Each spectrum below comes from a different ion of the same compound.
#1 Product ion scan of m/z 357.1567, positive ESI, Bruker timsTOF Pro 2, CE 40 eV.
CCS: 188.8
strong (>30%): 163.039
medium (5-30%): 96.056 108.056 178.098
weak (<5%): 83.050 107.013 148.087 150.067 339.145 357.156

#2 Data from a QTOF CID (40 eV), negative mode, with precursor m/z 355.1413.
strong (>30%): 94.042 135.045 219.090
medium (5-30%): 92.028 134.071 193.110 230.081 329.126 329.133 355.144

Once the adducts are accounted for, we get 356.1494 from 357.1567 as [M+H]+; 356.1486 from 355.1413 as [M-H]-.
Question: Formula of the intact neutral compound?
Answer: C18H20N4O4
Question: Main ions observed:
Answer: from the [M-H]- precursor, 329.126 C16H17N4O4-; 219.090 C10H11N4O2-; 193.110 C9H13N4O-; 135.045 C8H7O2-; 94.042 C4H4N3-
Question: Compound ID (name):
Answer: N-[(3S,4S)-3-[(pyrimidin-4-yl)amino]oxan-4-yl]-2,3-dihydro-1,4-benzodioxine-5-carboxamide
Question: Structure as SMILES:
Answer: c1ccc(C(=O)NC2CCOCC2Nc2ccncn2)c2c1OCCO2
